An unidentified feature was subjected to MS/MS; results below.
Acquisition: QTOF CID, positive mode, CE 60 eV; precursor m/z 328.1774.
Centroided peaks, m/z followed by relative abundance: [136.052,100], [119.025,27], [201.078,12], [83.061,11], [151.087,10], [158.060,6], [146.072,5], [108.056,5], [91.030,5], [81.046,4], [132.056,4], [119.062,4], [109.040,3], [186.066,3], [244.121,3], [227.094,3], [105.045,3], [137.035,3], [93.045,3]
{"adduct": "[M+H]+", "neutral_mass": "327.1695", "precursor_ion": "C17H22N5O2+", "formula": "C17H21N5O2", "smiles": "C(=O)(Nc1ccc(NC(=O)C2CC2)nc1)c1cc(C(C)C)nn1C"}
